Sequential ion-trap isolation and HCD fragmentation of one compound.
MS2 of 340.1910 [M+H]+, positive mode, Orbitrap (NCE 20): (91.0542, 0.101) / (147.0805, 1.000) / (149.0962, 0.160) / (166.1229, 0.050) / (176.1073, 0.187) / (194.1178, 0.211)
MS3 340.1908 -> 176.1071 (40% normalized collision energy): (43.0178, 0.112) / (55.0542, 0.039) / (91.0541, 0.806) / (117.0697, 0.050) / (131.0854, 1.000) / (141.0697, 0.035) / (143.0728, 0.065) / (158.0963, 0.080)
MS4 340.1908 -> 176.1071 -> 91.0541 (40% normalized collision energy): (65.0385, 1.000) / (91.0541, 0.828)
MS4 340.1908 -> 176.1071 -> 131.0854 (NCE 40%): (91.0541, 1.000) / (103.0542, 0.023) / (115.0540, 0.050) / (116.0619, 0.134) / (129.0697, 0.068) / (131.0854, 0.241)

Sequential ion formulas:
C21H26NO3+ -(C10H12O2)-> C11H14NO+ -(C4H7NO)-> C7H7+
C21H26NO3+ -(C10H12O2)-> C11H14NO+ -(CH3NO)-> C10H11+
Question: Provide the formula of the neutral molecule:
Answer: C21H25NO3
Question: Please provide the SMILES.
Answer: CC(O)(CCc1ccccc1)C(=O)NC1CCCOc2ccccc21
